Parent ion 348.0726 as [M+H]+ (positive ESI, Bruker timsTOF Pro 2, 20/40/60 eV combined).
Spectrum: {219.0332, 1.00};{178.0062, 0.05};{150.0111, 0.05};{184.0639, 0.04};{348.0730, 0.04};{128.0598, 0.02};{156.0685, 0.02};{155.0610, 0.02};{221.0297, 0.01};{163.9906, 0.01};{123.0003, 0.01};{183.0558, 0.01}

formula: C14H13ClF3N3O2
smiles: Cn1cc(C(=O)NC(CO)C(F)(F)F)c(-c2ccccc2Cl)n1
